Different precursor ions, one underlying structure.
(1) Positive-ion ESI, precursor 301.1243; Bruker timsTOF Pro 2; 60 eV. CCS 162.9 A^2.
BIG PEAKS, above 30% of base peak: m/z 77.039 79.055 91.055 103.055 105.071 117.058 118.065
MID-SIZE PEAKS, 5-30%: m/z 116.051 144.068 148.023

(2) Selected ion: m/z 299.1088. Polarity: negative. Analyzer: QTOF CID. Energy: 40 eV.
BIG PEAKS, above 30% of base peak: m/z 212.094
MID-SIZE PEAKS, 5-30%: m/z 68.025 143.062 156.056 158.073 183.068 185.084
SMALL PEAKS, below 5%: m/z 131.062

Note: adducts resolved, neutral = 300.1170 from 301.1243 as [M+H]+, 300.1161 from 299.1088 as [M-H]-.
1. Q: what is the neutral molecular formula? C14H16N6S
2. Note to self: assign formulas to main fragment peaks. from the [M-H]- precursor, 185.084 C10H9N4-; 158.073 C9H8N3-; 156.056 C9H6N3-; 143.062 C9H7N2-; 68.025 C2H2N3-
3. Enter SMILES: CCc1nsc(NCc2cccc(Cn3cncn3)c2)n1
4. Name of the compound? 3-ethyl-N-({3-[(1H-1,2,4-triazol-1-yl)methyl]phenyl}methyl)-1,2,4-thiadiazol-5-amine
